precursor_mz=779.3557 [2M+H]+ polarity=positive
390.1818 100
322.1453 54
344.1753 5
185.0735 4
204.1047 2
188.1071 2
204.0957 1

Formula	C23H23N3O3
Precursor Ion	C46H47N6O6+
Name	4-phenyl-1-{4-[(1H-pyrazol-1-yl)methyl]benzoyl}piperidine-4-carboxylic acid
Smiles	OC(=O)C1(c2ccccc2)CCN(C(=O)c2ccc(Cn3cccn3)cc2)CC1
Instrument	Bruker timsTOF Pro 2
Collision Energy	40 eV
Ccs	279.5
